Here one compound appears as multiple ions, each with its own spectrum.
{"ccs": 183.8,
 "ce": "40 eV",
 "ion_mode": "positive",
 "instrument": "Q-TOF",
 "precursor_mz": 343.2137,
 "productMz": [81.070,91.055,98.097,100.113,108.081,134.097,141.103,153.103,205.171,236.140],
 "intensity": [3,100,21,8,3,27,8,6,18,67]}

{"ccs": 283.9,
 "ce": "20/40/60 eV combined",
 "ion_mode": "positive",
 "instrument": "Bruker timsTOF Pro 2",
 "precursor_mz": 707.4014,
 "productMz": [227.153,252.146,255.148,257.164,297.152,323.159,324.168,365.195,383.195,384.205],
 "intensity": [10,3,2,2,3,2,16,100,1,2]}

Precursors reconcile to 342.2064 from 343.2137 as [M+H]+, 342.2061 from 707.4014 as [2M+Na]+.
1. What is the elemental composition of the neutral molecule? C19H26N4O2
2. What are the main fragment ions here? from the [2M+Na]+ precursor, 365.195 C19H26N4NaO2+, 227.153 C13H20N2Na+
3. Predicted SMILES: Cc1noc(C)c1NC(=O)N1CCN(Cc2ccccc2)C(C)(C)C1
